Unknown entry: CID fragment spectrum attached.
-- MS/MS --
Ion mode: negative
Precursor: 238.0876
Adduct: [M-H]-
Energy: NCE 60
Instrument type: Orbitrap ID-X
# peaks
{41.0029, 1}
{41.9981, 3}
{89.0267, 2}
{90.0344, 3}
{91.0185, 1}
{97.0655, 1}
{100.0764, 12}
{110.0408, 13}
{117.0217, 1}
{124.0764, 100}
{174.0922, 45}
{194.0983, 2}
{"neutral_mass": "239.0958", "fragments": "174.0922 C11H12NO-, 110.0408 C6H5FN-, 100.0764 C5H10NO-, 90.0344 C6H4N-, 41.9981 CNO-", "diagnostic_ions": "41.9981 = cyanate", "formula": "C12H14FNO3", "groups": "carboxylic acid; amide; benzene ring; aryl fluoride", "name": "5-(2,2-dimethylpropanamido)-2-fluorobenzoic acid", "smiles": "CC(C)(C)C(=O)Nc1ccc(F)c(C(=O)O)c1"}
